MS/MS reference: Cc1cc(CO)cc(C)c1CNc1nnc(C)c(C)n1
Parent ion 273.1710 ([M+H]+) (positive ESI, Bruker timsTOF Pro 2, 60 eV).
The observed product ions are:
# TALL (>30%)
91.0546 [C7H7+],77.0391 [C6H5+],105.0702 [C8H9+],79.0547
# MEDIUM (5-30%)
93.0703 [C7H9+],103.0546 [C8H7+],119.0859 [C9H11+],115.0546 [C9H7+],116.0620 [C9H8+],121.0653 [C8H9O+],121.1015 [C9H13+],117.0701 [C9H9+]
# SHORT (<5%)
107.0857 [C8H11+]
Collision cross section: 166.6
